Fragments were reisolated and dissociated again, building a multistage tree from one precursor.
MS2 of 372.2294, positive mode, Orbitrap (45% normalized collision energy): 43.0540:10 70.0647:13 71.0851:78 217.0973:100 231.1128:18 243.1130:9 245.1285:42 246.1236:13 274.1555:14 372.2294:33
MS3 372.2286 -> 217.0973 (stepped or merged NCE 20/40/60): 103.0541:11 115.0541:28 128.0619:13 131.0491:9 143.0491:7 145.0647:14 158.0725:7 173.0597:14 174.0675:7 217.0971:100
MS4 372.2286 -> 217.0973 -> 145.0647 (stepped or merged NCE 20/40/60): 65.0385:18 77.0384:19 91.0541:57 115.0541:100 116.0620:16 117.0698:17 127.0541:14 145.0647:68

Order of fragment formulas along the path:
C21H30N3O3+ -(C9H17NO)-> C12H13N2O2+
What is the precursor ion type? [M+H]+. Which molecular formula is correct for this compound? C21H29N3O3. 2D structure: CCC(CC)C(=O)N1CCCn2nc(-c3ccc(OC)c(OC)c3)cc2C1. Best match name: 1-[2-(3,4-DIMETHOXYPHENYL)-4H,5H,6H,7H,8H-PYRAZOLO[1,5-A][1,4]DIAZEPIN-5-YL]-2-ETHYLBUTAN-1-ONE.
